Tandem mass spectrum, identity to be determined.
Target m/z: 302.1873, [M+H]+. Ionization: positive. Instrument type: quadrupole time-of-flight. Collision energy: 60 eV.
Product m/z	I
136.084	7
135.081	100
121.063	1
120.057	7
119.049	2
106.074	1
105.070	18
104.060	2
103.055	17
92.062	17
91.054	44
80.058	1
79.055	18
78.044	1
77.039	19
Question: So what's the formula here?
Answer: C17H23N3O2
Question: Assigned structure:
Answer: c1(C2CCN(Cc3ccc(OC)cc3C)CC2)nc(C)no1
Question: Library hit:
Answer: 1-[(4-methoxy-2-methylphenyl)methyl]-4-(3-methyl-1,2,4-oxadiazol-5-yl)piperidine
